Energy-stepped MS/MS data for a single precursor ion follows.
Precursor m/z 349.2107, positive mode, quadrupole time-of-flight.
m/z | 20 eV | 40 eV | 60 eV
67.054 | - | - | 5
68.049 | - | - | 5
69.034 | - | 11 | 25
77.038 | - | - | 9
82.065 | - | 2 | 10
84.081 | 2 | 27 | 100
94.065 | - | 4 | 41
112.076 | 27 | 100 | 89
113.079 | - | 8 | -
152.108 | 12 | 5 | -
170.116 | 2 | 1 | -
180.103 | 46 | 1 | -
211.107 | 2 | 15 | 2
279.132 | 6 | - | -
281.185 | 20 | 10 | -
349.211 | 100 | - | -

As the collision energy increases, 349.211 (C17H28F3N2O2+) gives way to 84.081 (C5H10N+) as the dominant ion.
{"adduct": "[M+H]+", "fragments": "281.185 C13H24F3N2O+; 211.107 C8H14F3N2O+; 180.103 C10H14NO2+; 112.076 C6H10NO+; 94.065 C6H8N+; 84.081 C5H10N+; 82.065 C5H8N+; 69.034 C4H5O+", "formula": "C17H27F3N2O2", "smiles": "CC(C)C(C)N(CC(F)(F)F)C(=O)C1CCN(C(=O)C2CC2)CC1"}
